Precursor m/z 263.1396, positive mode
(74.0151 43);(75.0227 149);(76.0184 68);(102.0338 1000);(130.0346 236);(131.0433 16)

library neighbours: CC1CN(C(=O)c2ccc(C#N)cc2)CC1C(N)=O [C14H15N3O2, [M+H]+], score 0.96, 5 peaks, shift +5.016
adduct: [M+H]+
formula: C14H18N2O3
fragments: 102.0338 C7H4N+, 75.0227 C6H3+, 74.0151 C6H2+
smiles: COCCN(CCOC)C(=O)c1cccc(C#N)c1
instrument: Bruker timsTOF Pro 2
collision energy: 60 eV
ccs: 160.8
